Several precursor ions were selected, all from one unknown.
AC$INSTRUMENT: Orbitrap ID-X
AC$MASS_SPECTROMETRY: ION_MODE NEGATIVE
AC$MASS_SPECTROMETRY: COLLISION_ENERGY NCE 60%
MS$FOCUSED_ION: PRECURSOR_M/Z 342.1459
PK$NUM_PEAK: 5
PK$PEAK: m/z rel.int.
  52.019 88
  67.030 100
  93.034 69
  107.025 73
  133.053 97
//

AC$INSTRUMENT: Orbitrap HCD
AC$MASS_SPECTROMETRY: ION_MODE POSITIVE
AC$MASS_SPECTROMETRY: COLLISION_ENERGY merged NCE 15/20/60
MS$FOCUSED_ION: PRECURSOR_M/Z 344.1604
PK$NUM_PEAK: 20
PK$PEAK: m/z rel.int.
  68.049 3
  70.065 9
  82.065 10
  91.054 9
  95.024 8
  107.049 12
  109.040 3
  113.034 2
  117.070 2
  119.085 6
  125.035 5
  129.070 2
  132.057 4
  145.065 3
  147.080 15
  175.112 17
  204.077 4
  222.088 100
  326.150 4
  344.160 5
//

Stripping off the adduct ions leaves 343.1532 from 342.1459 as [M-H]-; 343.1531 from 344.1604 as [M+H]+.
1. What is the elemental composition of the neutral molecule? C18H21N3O4
2. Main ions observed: from the [M+H]+ precursor, 222.088 C10H12N3O3+, 175.112 C12H15O+, 147.080 C10H11O+, 107.049 C7H7O+, 82.065 C5H8N+
3. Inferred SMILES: CCOc1ccc(C2CCCN2C(=O)Cn2ccc(C(=O)O)n2)cc1
